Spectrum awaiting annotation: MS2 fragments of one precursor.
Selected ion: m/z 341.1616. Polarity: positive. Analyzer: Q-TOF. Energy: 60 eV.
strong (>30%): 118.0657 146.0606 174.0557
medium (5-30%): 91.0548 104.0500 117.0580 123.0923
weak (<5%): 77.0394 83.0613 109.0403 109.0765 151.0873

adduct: [M+H]+
formula: C18H20N4O3
smiles: Cn1ccnc1C1OCCC1NC(=O)c1ccc2c(c1)CCC(=O)N2
